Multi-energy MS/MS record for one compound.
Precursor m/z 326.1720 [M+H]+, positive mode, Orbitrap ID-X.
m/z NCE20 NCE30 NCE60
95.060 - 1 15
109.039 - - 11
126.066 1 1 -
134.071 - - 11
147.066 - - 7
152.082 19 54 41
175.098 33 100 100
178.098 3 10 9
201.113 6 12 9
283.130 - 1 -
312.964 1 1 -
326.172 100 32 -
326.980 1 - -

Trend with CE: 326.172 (C16H20N7O+) dominant early, 175.098 (C9H11N4+) dominant late.
Chemical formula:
C16H19N7O
Proposed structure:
COc1ccnc(N2CCN(c3nccn4nc(C)cc34)CC2)n1
